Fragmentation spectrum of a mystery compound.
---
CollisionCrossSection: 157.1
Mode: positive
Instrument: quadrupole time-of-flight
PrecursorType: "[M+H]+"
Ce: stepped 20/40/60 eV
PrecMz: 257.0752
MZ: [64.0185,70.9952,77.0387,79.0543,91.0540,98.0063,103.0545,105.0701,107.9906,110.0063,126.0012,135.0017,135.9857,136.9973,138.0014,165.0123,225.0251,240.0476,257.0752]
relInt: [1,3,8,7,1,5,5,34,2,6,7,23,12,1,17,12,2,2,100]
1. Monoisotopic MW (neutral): 256.0670
2. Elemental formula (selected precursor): C14H13N2OS+
3. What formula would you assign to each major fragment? 165.0123 C7H5N2OS+; 135.9857 C6H2NOS+; 135.0017 C6H3N2S+; 105.0701 C8H9+; 77.0387 C6H5+
4. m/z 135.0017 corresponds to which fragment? C6H3N2S+
5. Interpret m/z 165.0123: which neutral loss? C7H8
6. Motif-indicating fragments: 77.0387 = phenyl
7. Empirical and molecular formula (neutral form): C14H12N2OS
8. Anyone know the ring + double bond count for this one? 10
9. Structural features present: benzene ring; thiophene; pyrimidine
10. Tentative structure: Cc1cccc(Cc2nc3ccsc3c(=O)[nH]2)c1
11. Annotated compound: 2-[(3-methylphenyl)methyl]-3H,4H-thieno[3,2-d]pyrimidin-4-one
